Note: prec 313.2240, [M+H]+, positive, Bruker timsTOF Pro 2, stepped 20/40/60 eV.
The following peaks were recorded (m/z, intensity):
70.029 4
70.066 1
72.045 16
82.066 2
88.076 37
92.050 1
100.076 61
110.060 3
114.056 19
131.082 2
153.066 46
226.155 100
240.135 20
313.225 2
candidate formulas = C12H29FN4O4 (-1.8 ppm), C15H28N4O3 (+1.9 ppm), C9H29N8O2P (+5.2 ppm), C15H31ClF2N2 (+7.5 ppm), C10H26F2N8O (-9.7 ppm); 10 CHNOPSFCl formulas within 10 ppm
formula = C15H28N4O3
fragments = 226.155 C11H20N3O2+; 153.066 C7H9N2O2+; 100.076 C5H10NO+
diagnostic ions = 100.076 = methylene-morpholinium
smiles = CCN(CC)C(=O)N1CCC(NC(=O)N2CCOCC2)CC1
